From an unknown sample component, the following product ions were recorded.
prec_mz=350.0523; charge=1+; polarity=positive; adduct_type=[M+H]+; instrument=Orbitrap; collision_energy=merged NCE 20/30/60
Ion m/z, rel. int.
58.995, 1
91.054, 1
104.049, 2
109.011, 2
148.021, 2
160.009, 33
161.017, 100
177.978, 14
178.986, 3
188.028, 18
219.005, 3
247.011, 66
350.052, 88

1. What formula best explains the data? C17H11N5S2
2. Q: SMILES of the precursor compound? c1ccc(C2=Nn3c(nnc3-c3nc4ccccc4s3)SC2)cc1
